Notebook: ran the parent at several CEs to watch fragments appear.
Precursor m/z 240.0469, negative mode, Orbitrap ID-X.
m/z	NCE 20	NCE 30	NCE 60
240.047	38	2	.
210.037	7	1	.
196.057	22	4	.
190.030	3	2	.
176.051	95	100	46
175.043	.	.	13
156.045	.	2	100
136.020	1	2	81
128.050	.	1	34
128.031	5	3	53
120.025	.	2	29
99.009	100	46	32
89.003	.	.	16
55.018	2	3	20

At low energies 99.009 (C4H3O3-) dominates the spectrum; 156.045 (C10H6NO-) does so at high energies.
adduct: [M-H]-
formula: C11H9F2NO3
smiles: O=C(O)C1CC(=O)N(c2ccc(F)cc2F)C1
